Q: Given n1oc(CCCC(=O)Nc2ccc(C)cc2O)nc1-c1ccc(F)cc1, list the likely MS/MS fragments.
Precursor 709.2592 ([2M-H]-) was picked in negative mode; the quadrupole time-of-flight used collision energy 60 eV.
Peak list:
122.0609 100% [C7H8NO-] / 158.0615 2% [C10H8NO-] / 164.0720 24% [C9H10NO2-] / 176.0721 39% [C10H10NO2-]
